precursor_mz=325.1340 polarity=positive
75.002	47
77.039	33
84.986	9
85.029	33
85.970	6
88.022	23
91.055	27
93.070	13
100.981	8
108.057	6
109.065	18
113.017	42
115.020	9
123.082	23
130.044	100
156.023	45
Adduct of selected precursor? [M+H]+. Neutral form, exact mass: 324.1256. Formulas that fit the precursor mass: C19H17FN2O2 (-2.1 ppm), C15H26Cl2O3 (+2.5 ppm), C8H19F3N4O6 (+3.3 ppm), C14H20N4O3S (+3.4 ppm), C12H22FN2O5P (+5.2 ppm); 49 CHNOPSFCl formulas within 10 ppm. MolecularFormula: C14H20N4O3S. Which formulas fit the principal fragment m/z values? 156.023 C5H6N3OS+; 130.044 C4H8N3S+; 123.082 C8H11O+; 113.017 C4H5N2S+; 109.065 C7H9O+; 91.055 C7H7+; 85.029 C4H5O2+; 77.039 C6H5+. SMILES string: CCc1ccc(C(COC)NC(=O)Nc2nnc(CC)s2)o1. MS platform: Bruker timsTOF Pro 2. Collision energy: 60 eV. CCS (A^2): 181.1.
